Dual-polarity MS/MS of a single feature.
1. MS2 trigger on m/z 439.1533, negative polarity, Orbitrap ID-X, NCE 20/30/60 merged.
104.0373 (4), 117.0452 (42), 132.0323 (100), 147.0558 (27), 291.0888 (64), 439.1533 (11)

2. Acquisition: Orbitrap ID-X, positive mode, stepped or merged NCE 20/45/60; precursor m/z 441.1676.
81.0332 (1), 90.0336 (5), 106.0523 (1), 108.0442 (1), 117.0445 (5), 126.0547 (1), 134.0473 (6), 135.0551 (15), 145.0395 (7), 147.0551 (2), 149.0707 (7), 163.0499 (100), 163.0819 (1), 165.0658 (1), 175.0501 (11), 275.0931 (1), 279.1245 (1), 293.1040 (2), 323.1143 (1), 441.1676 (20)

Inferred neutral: 440.1606 from 439.1533 as [M-H]-; 440.1603 from 441.1676 as [M+H]+
1. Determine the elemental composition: C24H20N6O3
2. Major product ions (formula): from the [M+H]+ precursor, 175.0501 C9H7N2O2+, 163.0499 C8H7N2O2+, 149.0707 C8H9N2O+, 145.0395 C8H5N2O+, 135.0551 C7H7N2O+
3. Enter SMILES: COc1ccn2c(C(=O)Nc3ccc(NC(=O)c4cc5ccccn5n4)cc3C)cnc2c1
